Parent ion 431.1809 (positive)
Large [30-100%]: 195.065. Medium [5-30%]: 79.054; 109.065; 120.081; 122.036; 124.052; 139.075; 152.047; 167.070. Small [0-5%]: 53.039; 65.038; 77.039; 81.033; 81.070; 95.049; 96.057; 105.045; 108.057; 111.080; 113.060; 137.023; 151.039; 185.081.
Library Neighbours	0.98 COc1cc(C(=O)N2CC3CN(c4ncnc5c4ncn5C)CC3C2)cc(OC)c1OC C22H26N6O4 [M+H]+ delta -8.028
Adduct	[M+H]+
Formula	C22H26N2O7
Diagnostic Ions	120.081 = phenylalanine immonium
Rdbe	11
Groups	carboxylic acid, amide, methoxy, benzene ring
Smiles	COc1cc(C(=O)NCCC(=O)NC(Cc2ccccc2)C(=O)O)cc(OC)c1OC
Instrument	Orbitrap ID-X
Collision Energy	60% (normalized)
